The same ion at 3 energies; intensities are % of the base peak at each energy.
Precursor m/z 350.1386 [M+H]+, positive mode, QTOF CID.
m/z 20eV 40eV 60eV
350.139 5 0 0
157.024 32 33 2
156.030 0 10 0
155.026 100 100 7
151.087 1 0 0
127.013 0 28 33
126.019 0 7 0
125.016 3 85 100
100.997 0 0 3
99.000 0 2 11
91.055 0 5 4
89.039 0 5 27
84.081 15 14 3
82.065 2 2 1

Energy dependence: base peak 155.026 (C8H8ClO+) at low CE -> 125.016 (C7H6Cl+) at high CE.
Key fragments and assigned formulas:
155.026 C8H8ClO+, 125.016 C7H6Cl+, 99.000 C5H4Cl+, 89.039 C7H5+, 84.081 C5H10N+
Elemental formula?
C16H20ClN5O2
Compound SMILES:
COc1cc(Cl)ccc1CNC(=O)c1cn(C2CCNCC2)nn1
